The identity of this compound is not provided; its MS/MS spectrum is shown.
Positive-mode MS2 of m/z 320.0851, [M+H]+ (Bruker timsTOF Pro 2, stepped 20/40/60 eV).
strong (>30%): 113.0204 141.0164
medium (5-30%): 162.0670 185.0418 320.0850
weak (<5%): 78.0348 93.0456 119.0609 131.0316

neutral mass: 319.0768
precursor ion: C15H12F2N3O3+
fragments: 185.0418 C9H7F2O2+, 141.0164 C7H3F2O+, 113.0204 C6H3F2+
formula: C15H11F2N3O3
rdbe: 11
groups: ester, benzene ring, pyridine, aryl fluoride
name: 2-{3-oxo-2H,3H-[1,2,4]triazolo[4,3-a]pyridin-2-yl}ethyl 3,4-difluorobenzoate
smiles: O=C(OCCn1nc2ccccn2c1=O)c1ccc(F)c(F)c1
